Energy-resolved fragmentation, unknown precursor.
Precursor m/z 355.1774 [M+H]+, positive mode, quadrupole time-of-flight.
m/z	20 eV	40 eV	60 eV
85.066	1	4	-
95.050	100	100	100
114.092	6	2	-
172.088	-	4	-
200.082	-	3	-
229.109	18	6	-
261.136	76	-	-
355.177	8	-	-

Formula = C19H22N4O3
Smiles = COC1(c2nc(-c3ccccn3)no2)CCN(Cc2ccc(C)o2)CC1
Name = 2-(5-{4-methoxy-1-[(5-methylfuran-2-yl)methyl]piperidin-4-yl}-1,2,4-oxadiazol-3-yl)pyridine
